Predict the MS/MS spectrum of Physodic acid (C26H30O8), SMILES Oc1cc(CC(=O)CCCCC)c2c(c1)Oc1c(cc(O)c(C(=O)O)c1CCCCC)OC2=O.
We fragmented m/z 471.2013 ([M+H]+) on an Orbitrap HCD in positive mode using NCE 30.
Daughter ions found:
- 411.1806 100% C24H27O6+
- 453.1909 46% C26H29O7+
- 249.1121 44% C14H17O4+
- 177.0911 35% C11H13O2+
- 205.0860 33% C12H13O3+
- 385.2011 21% C23H29O5+
- 357.1328 17% C20H21O6+
- 383.1126 16% C21H19O7+
- 163.0389 14% C9H7O3+
- 248.1044 10% C14H16O4+
- 357.2062 9%
- 427.2119 9% C25H31O6+
- 163.0754 5% C10H11O2+
- 167.0343 4% C8H7O4+
- 351.2292 4%
